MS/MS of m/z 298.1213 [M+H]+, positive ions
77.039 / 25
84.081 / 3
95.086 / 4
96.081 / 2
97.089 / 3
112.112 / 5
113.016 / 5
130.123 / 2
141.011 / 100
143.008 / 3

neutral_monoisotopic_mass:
297.1132
Chemical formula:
C15H20ClNO3
Annotated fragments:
141.011 C7H6ClO+, 113.016 C6H6Cl+, 112.112 C7H14N+, 95.086 C7H11+, 84.081 C5H10N+, 77.039 C6H5+
Which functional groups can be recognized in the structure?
amide, phenol, alcohol, benzene ring, piperidine, aryl chloride
Proposed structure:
CC1CCCN(C(=O)Cc2ccc(O)cc2Cl)C1CO
Instrument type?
Bruker timsTOF Pro 2
Which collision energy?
60 eV
Collision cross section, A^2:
166.7
